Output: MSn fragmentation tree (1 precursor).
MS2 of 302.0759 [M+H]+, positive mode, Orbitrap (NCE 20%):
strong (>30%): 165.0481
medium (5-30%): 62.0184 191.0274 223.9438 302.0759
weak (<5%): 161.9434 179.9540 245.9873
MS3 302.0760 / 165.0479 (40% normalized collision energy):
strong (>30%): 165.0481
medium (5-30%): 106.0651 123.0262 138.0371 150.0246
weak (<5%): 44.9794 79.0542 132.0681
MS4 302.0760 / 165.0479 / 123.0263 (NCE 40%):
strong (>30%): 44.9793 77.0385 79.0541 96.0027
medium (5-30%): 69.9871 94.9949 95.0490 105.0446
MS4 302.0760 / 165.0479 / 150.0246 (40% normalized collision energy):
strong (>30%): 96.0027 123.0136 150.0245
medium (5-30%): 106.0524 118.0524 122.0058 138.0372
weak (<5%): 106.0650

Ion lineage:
C15H13FN3OS+, minus C7H4FNO gives C8H9N2S+, minus CH2N2 gives C7H7S+
C15H13FN3OS+, minus C7H4FNO gives C8H9N2S+, minus CH3 gives C7H6N2S+
Elemental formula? C15H12FN3OS. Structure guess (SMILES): c1cc(F)ccc1NC(=O)Nc1nc2ccc(C)cc2s1.
